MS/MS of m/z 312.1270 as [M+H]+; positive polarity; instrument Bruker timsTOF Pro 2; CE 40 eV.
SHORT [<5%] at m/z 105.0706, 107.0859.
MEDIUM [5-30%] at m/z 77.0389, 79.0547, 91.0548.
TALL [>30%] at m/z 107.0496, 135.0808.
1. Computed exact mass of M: 311.1191
2. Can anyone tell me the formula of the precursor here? C15H22NO4S+
3. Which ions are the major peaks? 135.0808 C9H11O+; 107.0496 C7H7O+; 91.0548 C7H7+; 79.0547 C6H7+; 77.0389 C6H5+
4. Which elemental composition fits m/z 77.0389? C6H5+
5. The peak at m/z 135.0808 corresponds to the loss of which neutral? C6H11NO3S
6. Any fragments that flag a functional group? 91.0548 = benzyl/tropylium; 77.0389 = phenyl
7. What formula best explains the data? C15H21NO4S
8. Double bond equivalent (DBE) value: 6
9. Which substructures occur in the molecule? amide; sulfone; benzene ring
10. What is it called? N-[(3-ethoxyphenyl)methyl]-1,1-dioxo-1lambda6-thiane-2-carboxamide
11. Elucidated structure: CCOc1cccc(CNC(=O)C2CCCCS2(=O)=O)c1
